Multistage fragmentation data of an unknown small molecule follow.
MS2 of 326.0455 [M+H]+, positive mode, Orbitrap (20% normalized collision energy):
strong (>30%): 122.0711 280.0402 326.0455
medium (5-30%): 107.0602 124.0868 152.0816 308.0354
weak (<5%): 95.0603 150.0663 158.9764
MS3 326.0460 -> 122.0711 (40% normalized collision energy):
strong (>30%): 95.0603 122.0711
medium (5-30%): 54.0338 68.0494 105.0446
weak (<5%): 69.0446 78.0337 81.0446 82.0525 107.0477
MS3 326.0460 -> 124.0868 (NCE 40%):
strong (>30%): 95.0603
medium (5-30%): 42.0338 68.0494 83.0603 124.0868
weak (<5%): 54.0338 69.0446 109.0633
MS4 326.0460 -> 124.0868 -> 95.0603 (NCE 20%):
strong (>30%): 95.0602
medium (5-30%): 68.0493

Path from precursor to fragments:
C14H14Cl2N3O2+ -(C8H6Cl2O2)-> C6H8N3+
C14H14Cl2N3O2+ -(C8H4Cl2O2)-> C6H10N3+ -(CH3N)-> C5H7N2+
1. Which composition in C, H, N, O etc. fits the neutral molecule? C14H13Cl2N3O2
2. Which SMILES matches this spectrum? O=C(C(O)c1cc(Cl)cc(Cl)c1)N1CCc2[nH]ncc2C1
